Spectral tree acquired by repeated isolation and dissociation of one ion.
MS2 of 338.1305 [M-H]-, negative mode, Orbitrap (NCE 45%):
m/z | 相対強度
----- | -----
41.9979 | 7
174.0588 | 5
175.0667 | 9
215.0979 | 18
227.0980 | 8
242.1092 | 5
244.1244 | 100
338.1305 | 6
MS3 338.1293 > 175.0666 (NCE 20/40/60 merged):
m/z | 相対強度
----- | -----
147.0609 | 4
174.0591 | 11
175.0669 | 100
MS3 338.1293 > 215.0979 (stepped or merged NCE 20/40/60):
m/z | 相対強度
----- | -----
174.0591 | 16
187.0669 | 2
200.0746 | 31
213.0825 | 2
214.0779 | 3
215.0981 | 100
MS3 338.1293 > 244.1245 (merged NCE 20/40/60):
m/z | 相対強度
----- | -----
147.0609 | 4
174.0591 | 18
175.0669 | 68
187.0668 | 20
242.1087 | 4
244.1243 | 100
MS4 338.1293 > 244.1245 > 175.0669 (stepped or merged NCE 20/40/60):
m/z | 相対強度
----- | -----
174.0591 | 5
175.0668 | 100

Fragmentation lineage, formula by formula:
C19H17FN3O2- -(C9H9NO2)-> C10H8FN2-
C19H17FN3O2- -(C6H5NO2)-> C13H12FN2-
C19H17FN3O2- -(C5H2O2)-> C14H15FN3- -(C4H7N)-> C10H8FN2-
1. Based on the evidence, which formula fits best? C19H18FN3O2
2. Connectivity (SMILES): O=C(c1ccoc1)N1CCCC(c2cc(-c3ccc(F)cc3)n[nH]2)C1
3. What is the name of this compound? 3-[3-(4-FLUOROPHENYL)-1H-PYRAZOL-5-YL]-1-(FURAN-3-CARBONYL)PIPERIDINE
